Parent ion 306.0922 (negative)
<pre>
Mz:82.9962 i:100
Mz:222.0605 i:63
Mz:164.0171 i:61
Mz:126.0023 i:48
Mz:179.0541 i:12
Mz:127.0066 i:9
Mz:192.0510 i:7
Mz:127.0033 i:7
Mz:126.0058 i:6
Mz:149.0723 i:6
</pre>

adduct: [M-H]-
formula: C14H17N3O3S
fragments: 222.0605 C11H12NO2S-; 164.0171 C8H6NOS-; 82.9962 C4H3S-
smiles: Cc1noc(C(NC(=O)c2ccsc2)C2CCOCC2)n1
instrument: Bruker timsTOF Pro 2
collision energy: 40 eV
ccs: 176.2
